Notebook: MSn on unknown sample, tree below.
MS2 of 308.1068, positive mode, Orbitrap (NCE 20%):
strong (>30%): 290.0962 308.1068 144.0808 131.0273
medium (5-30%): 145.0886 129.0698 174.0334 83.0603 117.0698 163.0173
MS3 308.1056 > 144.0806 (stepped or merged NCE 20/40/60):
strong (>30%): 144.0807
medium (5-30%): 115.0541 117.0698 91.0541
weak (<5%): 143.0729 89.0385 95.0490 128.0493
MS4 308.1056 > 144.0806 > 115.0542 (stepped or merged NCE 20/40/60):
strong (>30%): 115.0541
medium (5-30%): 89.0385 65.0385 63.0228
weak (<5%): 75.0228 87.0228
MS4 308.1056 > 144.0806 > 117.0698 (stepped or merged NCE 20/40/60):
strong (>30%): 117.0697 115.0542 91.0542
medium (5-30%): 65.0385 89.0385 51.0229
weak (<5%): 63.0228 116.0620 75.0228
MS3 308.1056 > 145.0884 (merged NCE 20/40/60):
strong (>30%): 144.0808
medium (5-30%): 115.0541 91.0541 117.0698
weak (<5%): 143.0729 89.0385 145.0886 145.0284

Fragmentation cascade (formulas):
C14H18N3O3S+ -(C4H8N2O3S)-> C10H10N+ -(CH3N)-> C9H7+
C14H18N3O3S+ -(C4H8N2O3S)-> C10H10N+ -(CHN)-> C9H9+
C14H18N3O3S+ -(C4H7N2O3S)-> C10H11N+
Q: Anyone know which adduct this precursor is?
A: [M+H]+
Q: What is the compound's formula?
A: C14H17N3O3S
Q: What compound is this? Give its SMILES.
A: Cn1cnc(S(=O)(=O)NCC2Cc3ccccc3CO2)c1
